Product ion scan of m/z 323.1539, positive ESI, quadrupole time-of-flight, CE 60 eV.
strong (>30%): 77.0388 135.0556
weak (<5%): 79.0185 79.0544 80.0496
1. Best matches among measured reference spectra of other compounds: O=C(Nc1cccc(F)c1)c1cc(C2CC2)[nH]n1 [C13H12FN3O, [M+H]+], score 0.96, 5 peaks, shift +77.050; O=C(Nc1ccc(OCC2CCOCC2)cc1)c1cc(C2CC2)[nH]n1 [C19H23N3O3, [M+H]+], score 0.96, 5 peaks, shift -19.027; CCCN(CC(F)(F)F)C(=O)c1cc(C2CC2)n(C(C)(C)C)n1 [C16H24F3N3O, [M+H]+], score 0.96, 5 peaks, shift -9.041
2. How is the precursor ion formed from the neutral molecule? [M+H]+
3. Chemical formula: C15H22N4O2S
4. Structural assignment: CC(C)(C)NC(=O)C1CSCN1C(=O)c1cc(C2CC2)[nH]n1
5. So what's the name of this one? N-tert-butyl-3-(5-cyclopropyl-1H-pyrazole-3-carbonyl)-1,3-thiazolidine-4-carboxamide
